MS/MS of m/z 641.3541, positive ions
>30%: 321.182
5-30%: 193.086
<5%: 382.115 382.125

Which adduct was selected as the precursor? [2M+H]+. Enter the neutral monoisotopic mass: 320.1736. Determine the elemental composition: C17H24N2O4. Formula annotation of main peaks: 321.182 C17H25N2O4+, 193.086 C11H13O3+. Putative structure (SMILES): CCOc1ccc(C(=O)NC2CCC(=O)N(C)C2)cc1OCC. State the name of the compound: 3,4-diethoxy-N-(1-methyl-6-oxopiperidin-3-yl)benzamide. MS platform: Bruker timsTOF Pro 2. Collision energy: 20 eV. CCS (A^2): 243.5.
